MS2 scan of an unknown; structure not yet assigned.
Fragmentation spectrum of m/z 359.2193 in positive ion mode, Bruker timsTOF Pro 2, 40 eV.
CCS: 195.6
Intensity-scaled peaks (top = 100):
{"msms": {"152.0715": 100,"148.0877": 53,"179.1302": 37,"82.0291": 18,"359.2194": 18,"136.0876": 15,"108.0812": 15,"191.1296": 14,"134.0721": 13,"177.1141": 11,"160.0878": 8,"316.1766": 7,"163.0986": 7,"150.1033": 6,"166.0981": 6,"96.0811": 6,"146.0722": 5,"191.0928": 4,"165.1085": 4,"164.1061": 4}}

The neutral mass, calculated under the [M+H]+ assumption, is 359.2193 - 1.0073 = 358.2120 Da.
For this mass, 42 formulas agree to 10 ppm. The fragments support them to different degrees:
C18H26N6O2 +0.8 ppm, 100%
C15H27FN6O3 -2.4 ppm, 99%
C17H30N2O6 +4.6 ppm, 95%
C18H31FN2O2S +8.4 ppm, 100%
Tied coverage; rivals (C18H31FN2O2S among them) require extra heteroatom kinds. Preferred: C18H26N6O2, +0.8 ppm, RDBE 9.
Fragment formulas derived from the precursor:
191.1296 C10H15N4+, loss of C8H12N2O2
179.1302 C9H15N4+, loss of C9H12N2O2
177.1141 C9H13N4+, loss of C9H14N2O2
152.0715 C8H10NO2+, loss of C10H17N5
148.0877 C8H10N3+, loss of C10H17N3O2
136.0876 C7H10N3+, loss of C11H17N3O2
134.0721 C7H8N3+, loss of C11H19N3O2
108.0812 C7H10N+, loss of C11H17N5O2
82.0291 C4H4NO+, loss of C14H23N5O
Substructures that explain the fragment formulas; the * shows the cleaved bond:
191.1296 *CC1(C*)CN(C)CC1c1nnc(C)[nH]1
152.0715 *C(=O)c1c(C)noc1CCC
82.0291 *c1onc(C)c1*
Correct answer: CCCc1onc(C)c1C(=O)N1CC2(CN(C)CC2c2nnc(C)[nH]2)C1 with formula C18H26N6O2
